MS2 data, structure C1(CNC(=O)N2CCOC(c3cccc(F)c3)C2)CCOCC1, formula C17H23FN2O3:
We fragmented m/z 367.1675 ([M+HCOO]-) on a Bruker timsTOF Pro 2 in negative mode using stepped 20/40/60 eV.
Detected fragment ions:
low abundance, up to 5%:
110.0328 / 272.1263 / 272.1315 / 273.1319 / 301.1425 / 328.1440
less abundant, 5 to 30%:
117.0456 / 128.0708 / 135.0588 / 137.0412 / 188.0799
abundant, over 30%:
180.0838 / 321.1635 / 329.1452
CCS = 190.0
